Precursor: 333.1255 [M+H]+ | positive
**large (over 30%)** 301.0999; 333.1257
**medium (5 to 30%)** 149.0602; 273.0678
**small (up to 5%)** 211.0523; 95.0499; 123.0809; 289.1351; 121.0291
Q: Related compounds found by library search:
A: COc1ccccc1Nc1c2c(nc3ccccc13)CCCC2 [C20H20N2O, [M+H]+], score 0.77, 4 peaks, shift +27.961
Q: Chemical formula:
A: C17H17FN2O4
Q: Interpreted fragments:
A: 301.0999 C16H14FN2O3+, 273.0678 C14H10FN2O3+, 211.0523 C9H8FN2O3+, 149.0602 C9H9O2+
Q: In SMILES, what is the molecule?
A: c1(OCC)cccc(C(=O)Nc2ccc(F)c(NC(=O)OC)c2)c1
Q: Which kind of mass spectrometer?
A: Bruker timsTOF Pro 2
Q: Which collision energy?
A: 20 eV
Q: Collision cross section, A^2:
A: 182.6
